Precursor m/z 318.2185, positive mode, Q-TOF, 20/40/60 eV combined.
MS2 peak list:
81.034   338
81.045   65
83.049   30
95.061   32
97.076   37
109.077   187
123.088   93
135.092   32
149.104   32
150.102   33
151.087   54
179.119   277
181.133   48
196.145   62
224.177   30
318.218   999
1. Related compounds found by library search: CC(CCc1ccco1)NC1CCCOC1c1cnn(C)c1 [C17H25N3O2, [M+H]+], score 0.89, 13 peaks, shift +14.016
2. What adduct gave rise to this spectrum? [M+H]+
3. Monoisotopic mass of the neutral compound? 317.2103
4. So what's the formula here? C18H27N3O2
5. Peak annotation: 196.145 C10H18N3O+, 181.133 C10H17N2O+, 179.119 C10H15N2O+, 151.087 C8H11N2O+, 109.077 C6H9N2+, 97.076 C5H9N2+, 81.045 C4H5N2+, 81.034 C5H5O+
6. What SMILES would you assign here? O1CCCC(NC(C)CCc2ccco2)C1c1cnn(CC)c1
